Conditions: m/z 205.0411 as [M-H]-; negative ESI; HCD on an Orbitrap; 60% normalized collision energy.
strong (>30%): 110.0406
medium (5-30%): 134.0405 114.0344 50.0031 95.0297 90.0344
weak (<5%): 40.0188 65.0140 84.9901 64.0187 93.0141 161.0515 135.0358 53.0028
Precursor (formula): C10H6FN2O2-. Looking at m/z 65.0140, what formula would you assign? C3HN2-. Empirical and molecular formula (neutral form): C10H7FN2O2. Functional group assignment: carboxylic acid, benzene ring, pyrazole, aryl fluoride. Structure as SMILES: O=C(O)c1cnn(-c2ccc(F)cc2)c1.
